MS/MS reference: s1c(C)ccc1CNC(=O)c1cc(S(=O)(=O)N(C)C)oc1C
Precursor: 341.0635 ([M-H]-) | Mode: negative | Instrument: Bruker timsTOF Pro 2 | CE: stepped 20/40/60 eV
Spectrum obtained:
[108.013 Th, 100.0 [C2H6NO2S-]; 232.043 Th, 53.7 [C12H10NO2S-]; 63.963 Th, 20.4 [O2S-]; 64.971 Th, 18.0 [HO2S-]; 122.024 Th, 6.8 [C6H4NO2-]; 341.063 Th, 6.0 [C14H17N2O4S2-]; 277.102 Th, 2.3; 134.026 Th, 2.2 [C7H4NO2-]]
Collision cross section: 185.1
